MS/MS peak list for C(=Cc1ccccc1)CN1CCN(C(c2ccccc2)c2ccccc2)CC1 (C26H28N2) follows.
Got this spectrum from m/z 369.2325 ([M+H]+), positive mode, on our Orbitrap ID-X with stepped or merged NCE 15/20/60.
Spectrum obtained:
ms2 = [(152.0616, 0.19), (165.0696, 0.19, "C13H9+"), (166.0774, 0.07, "C13H10+"), (167.0854, 1.00, "C13H11+"), (201.1386, 0.03, "C13H17N2+"), (369.2324, 0.02, "C26H29N2+")]
